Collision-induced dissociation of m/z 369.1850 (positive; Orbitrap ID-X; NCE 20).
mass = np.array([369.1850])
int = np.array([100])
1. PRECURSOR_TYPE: [M+H]+
2. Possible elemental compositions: C26H24O2 (+0.3 ppm), C19H24N6S (-1.6 ppm), C17H33ClO4S (-2.9 ppm), C19H21FN6O (+4.4 ppm); 36 CHNOPSFCl formulas within 5 ppm
3. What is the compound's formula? C19H24N6S
